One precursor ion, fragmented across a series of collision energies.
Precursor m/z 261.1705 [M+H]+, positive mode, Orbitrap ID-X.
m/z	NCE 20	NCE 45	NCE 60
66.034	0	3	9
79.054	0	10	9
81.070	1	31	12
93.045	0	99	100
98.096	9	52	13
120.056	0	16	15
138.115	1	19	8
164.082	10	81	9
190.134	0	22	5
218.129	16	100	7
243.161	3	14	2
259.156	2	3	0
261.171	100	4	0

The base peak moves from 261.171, C14H21N4O+, at the lowest energy to 93.045, C5H5N2+, at the highest.
fragments: 243.161 C14H19N4+; 218.129 C12H16N3O+; 190.134 C11H16N3+; 164.082 C8H10N3O+; 138.115 C8H14N2+; 120.056 C6H6N3+; 98.096 C6H12N+; 93.045 C5H5N2+
formula: C14H20N4O
smiles: Cc1nccc(C(=O)N2CCN3CCCCC3C2)n1
